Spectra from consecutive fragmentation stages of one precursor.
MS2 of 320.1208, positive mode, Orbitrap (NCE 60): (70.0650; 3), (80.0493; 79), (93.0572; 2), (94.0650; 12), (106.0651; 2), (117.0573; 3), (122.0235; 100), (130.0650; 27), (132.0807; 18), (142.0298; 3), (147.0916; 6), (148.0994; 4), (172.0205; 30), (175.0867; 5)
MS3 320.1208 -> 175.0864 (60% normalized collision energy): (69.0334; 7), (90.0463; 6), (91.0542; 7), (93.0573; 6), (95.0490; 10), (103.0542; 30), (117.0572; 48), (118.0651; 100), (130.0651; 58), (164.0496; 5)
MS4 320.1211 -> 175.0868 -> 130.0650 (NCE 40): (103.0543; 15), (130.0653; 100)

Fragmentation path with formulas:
C16H16F2N3O2+ -(C6H5F2NO)-> C10H11N2O+ -(CH3NO)-> C9H8N+
1. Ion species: [M+H]+
2. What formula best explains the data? C16H15F2N3O2
3. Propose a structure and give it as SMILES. O=C(c1ccc(OC(F)F)nc1)N1CCCC1c1ccncc1
